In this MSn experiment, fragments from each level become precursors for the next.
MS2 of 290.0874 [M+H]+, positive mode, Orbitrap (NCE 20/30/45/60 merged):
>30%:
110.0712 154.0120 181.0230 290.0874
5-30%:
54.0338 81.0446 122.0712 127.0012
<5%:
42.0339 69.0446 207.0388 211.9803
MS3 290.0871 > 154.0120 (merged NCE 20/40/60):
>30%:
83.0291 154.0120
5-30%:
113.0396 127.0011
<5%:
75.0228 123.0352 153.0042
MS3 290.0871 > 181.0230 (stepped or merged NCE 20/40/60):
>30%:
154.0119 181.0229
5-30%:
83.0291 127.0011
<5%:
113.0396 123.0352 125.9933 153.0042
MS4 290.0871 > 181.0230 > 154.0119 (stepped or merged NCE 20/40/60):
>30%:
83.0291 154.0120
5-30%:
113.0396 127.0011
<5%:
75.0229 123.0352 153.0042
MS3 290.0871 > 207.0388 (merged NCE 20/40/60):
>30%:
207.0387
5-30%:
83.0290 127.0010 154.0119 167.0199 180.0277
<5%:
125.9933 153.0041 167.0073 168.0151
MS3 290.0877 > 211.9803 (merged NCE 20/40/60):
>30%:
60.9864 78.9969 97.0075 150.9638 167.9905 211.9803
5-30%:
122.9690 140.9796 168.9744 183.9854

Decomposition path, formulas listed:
C13H13FN5S+ -(C6H8N4)-> C7H5FNS+
C13H13FN5S+ -(C5H7N3)-> C8H6FN2S+ -(CHN)-> C7H5FNS+
C13H13FN5S+ -(C3H5N3)-> C10H8FN2S+
Q: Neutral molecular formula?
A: C13H12FN5S
Q: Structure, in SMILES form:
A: Cc1nc(C2CN(c3nc4cccc(F)c4s3)C2)n[nH]1
